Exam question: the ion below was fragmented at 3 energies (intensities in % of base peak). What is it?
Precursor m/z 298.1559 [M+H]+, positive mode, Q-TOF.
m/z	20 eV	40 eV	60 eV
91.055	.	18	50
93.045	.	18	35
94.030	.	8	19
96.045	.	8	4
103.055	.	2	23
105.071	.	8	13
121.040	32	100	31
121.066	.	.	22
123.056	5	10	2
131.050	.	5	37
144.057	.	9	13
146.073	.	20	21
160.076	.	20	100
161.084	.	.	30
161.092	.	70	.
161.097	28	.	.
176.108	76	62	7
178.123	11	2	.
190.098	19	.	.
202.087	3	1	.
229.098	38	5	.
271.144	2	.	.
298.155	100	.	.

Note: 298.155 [C17H20N3O2+] is the top peak at low CE, replaced by 160.076 [C10H10NO+] once the energy is high.
Q: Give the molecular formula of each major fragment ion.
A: 190.098 C10H12N3O+, 178.123 C11H16NO+, 176.108 C11H14NO+, 161.097 C11H13O+, 161.084 C10H11NO+, 160.076 C10H10NO+, 146.073 C8H8N3+, 144.057 C8H6N3+
Q: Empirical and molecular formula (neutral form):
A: C17H19N3O2
Q: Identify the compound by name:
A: 5-[2-(2-methoxyphenyl)pyrrolidine-1-carbonyl]-4-methylpyrimidine
Q: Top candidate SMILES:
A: COc1ccccc1C1CCCN1C(=O)c1cncnc1C
